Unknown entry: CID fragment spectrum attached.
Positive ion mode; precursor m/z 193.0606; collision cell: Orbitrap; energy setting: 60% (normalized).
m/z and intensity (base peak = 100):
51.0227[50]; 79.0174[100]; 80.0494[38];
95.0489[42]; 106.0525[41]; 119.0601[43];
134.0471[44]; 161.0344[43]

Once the [M+H]+ adduct is accounted for, M = 193.0606 - 1.0073 = 192.0533 Da.
Got 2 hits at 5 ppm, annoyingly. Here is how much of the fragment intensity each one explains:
C7H10F2N2S +0.2 ppm, 32%
C9H8N2O3 -0.9 ppm, 100%
Result: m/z 134.0471 explained (C7H6N2O+, C9H8N2O3); not explained (C7H10F2N2S).
We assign C9H8N2O3, which fits the MS/MS peaks best (-0.9 ppm; RDBE = 7).
Assigned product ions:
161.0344 C8H5N2O2+, loss of CH4O
134.0471 C7H6N2O+, loss of C2H3O2
119.0601 C7H7N2+, loss of C2H2O3
106.0525 C6H6N2+, loss of C3H3O3
Fragment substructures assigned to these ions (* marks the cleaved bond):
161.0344 *C(=O)c1ccc2c(c1)[nH]c(=O)n2*
134.0471 *c1ccc2c(c1)[nH]c(=O)n2*
It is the C9H8N2O3 compound drawn as Cn1c(=O)[nH]c2cc(C(=O)O)ccc21.
